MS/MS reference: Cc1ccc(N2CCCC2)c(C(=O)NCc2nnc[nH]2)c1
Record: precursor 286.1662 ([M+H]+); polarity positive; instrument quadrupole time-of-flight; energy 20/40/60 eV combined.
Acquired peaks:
large (30-100%): 170.097, 188.108
medium (5-30%): 91.054, 128.062, 143.084, 154.066, 155.073, 286.166
small (0-5%): 144.083, 146.061, 168.081, 169.088
Collision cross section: 169.5
